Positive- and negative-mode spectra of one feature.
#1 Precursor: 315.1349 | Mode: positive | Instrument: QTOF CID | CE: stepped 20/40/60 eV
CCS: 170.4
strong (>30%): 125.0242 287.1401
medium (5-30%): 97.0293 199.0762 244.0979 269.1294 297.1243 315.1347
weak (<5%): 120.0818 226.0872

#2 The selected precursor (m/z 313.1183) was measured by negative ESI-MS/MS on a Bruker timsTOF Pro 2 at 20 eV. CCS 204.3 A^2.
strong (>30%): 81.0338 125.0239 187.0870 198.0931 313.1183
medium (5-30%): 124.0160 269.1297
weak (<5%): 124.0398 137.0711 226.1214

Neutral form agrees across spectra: 314.1276 from 315.1349 as [M+H]+, 314.1256 from 313.1183 as [M-H]-.
{"formula": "C17H18N2O4", "fragments": "from the [M-H]- precursor, 269.1297 C16H17N2O2-; 198.0931 C13H12NO-; 187.0870 C11H11N2O-; 125.0239 C6H5O3-; 81.0338 C5H5O-", "smiles": "Cc1cccc(C2C(=O)NCCN2Cc2occc2C(=O)O)c1"}
